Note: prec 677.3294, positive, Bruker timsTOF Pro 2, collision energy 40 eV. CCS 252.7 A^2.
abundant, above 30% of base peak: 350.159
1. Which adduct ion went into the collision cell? [2M+Na]+
2. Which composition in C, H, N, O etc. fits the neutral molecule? C17H21N5O2
3. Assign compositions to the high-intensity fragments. 350.159 C17H21N5NaO2+
4. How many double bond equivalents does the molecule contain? 10
